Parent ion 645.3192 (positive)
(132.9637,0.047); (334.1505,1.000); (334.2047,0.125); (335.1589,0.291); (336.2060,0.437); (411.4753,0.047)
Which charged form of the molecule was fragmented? [2M+Na]+
Which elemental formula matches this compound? C18H21N3O2
Unsaturation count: 10
Instrument: Bruker timsTOF Pro 2
Energy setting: 40 eV
CCS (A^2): 261.7
